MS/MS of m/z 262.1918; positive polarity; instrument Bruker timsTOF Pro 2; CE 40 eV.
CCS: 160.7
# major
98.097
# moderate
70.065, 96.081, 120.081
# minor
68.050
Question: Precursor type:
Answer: [M+H]+
Question: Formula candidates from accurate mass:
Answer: C15H23N3O (+1.6 ppm), C13H28NO2P (-4.8 ppm), C14H28ClNO (-5.4 ppm); 5 CHNOPSFCl formulas within 10 ppm
Question: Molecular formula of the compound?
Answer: C15H23N3O
Question: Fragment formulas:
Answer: 98.097 C6H12N+, 96.081 C6H10N+, 70.065 C4H8N+
Question: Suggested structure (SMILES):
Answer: CNC(=O)c1ccc(CNCC2CCCN2C)cc1
